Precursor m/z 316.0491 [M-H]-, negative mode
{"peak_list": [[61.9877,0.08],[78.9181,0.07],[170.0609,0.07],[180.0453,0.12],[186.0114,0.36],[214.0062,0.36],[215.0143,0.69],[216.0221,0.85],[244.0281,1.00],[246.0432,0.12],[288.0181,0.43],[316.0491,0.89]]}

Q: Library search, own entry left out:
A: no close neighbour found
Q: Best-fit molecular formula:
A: C15H12ClN3O3
Q: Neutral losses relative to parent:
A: C2H4 (ethylene) to 288.0181
Q: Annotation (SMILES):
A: CCOC(=O)c1cnc2cc(-c3ccccc3Cl)[nH]n2c1=O
Q: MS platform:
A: Orbitrap ID-X, MSn scans merged into one pseudo-MS2
Q: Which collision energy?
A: NCE 20/40/45/60 merged
